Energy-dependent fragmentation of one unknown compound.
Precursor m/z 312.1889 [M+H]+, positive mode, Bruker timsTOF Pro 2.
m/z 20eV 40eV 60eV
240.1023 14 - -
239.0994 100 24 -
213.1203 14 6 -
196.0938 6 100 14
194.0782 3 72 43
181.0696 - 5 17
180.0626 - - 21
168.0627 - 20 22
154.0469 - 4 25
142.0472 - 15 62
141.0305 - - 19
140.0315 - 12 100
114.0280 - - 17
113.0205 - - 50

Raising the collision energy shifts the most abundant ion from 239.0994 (C12H13F2N2O+) to 140.0315 (C7H4F2N+).
1. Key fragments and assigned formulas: 239.0994 C12H13F2N2O+; 213.1203 C11H15F2N2+; 196.0938 C11H12F2N+; 194.0782 C11H10F2N+; 181.0696 C10H9F2N+; 180.0626 C10H8F2N+; 168.0627 C9H8F2N+; 154.0469 C8H6F2N+
2. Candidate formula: C16H23F2N3O
3. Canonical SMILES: C1CC(CNC(=O)NC(C)CC)CN1c1ccc(F)c(F)c1
